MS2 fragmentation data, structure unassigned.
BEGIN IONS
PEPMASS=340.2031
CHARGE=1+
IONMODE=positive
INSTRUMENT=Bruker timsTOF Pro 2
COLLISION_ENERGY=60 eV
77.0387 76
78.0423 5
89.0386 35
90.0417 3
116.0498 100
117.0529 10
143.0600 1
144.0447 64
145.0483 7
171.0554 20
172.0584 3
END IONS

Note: [M+H]+ assumed; M = 340.2031 - 1.0073 = 339.1958 Da.
How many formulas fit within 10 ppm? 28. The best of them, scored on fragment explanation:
C13H25N9S +1.4 ppm, 85%
C20H25N3O2 +3.4 ppm, 97%
C15H26ClN7 +5.9 ppm, 91%
C15H23F2N7 -7.3 ppm, 88%
C13H22FN9O +7.9 ppm, 89%
C20H25N3O2 is favoured by the fragmentation data (+3.4 ppm; RDBE 10).
Fragment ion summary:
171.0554 C10H7N2O+, loss of C10H19NO
77.0387 C6H5+, loss of C14H21N3O2; phenyl
Confirmed: CC(C)C1(C)CCN(C(=O)c2cnc(Oc3ccccc3)cn2)CC1 (C20H25N3O2).
